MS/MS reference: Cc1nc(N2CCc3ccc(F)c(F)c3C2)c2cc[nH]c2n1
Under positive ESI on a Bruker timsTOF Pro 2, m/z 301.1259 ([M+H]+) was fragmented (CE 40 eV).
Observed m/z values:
strong (>30%): 161.0826 [C8H9N4+] 301.1269 [C16H15F2N4+]
medium (5-30%): 120.0562 [C6H6N3+] 132.0563 [C7H6N3+] 153.0516 [C9H7F2+]
weak (<5%): 93.0449 133.0482 260.1001
